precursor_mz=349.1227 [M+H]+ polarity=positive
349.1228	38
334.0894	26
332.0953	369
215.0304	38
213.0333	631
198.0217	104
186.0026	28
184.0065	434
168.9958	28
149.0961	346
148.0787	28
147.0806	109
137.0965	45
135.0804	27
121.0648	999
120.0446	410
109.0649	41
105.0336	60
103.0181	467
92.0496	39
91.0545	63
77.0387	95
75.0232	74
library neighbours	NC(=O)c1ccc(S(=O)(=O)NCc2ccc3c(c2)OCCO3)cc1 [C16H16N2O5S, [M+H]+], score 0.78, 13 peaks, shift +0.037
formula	C17H20N2O4S
fragments	332.0953 C17H18NO4S+, 184.0065 C7H6NO3S+, 121.0648 C8H9O+, 120.0446 C7H6NO+, 103.0181 C7H3O+
diagnostic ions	105.0336 = benzoyl; 91.0545 = benzyl/tropylium; 77.0387 = phenyl
smiles	CCOc1ccc(CNS(=O)(=O)c2ccc(C(N)=O)cc2)cc1C
instrument	Bruker timsTOF Pro 2
collision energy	stepped 20/40/60 eV
ccs	172.6
